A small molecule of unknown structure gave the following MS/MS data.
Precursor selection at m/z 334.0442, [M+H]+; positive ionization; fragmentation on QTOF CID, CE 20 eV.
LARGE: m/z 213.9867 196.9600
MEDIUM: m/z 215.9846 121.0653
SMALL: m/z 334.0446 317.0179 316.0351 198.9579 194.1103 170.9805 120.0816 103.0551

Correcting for [M+H]+, the parent compound comes out at 334.0442 - 1.0073 = 333.0369 Da.
The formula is C16H16BrNO2 (+1.4 ppm, RDBE 9).
What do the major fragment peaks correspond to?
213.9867 C8H9BrNO+, loss of C8H8O
196.9600 C8H6BrO+, loss of C8H11NO
170.9805 C7H8Br+, loss of C9H9NO2
121.0653 C8H9O+, loss of C8H8BrNO
120.0816 C8H10N+, loss of C8H7BrO2
103.0551 C8H7+, loss of C8H10BrNO2
Here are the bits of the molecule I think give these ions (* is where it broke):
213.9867 *NC(=O)c1cccc(C)c1Br
196.9600 *C(=O)c1cccc(C)c1Br
170.9805 *c1cccc(C)c1Br
121.0653 *C(CO)c1ccccc1
The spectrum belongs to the C16H16BrNO2 compound c1(C)cccc(C(=O)NC(CO)c2ccccc2)c1Br.
